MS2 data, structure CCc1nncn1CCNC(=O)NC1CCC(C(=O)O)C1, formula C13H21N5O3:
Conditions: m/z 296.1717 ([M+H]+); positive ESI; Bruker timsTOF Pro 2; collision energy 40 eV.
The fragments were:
67.0551,7 = C5H7+;
87.0561,100 = C3H7N2O+;
95.0501,3 = C6H7O+;
113.0353,25 = C4H5N2O2+;
153.1027,3 = C8H13N2O+;
181.0977,49 = C9H13N2O2+;
199.1084,37 = C9H15N2O3+
